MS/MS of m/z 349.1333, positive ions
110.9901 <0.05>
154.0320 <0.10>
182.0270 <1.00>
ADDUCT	[M+H]+
NEUTRAL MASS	348.1256
CANDIDATE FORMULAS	C16H26ClO4P (+0.9 ppm), C16H20N4O3S (+1.2 ppm), C11H23F3N4OS2 (-1.5 ppm), C13H21FN4O4S (-2.1 ppm), C9H14F6N8 (+4.2 ppm); 44 CHNOPSFCl formulas within 5 ppm
FORMULA	C16H20N4O3S
SMILES	Cc1noc(C2CCN(C(=O)CN(C)C(=O)c3cccs3)CC2)n1
INSTRUMENT	Orbitrap ID-X
COLLISION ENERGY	NCE 15%
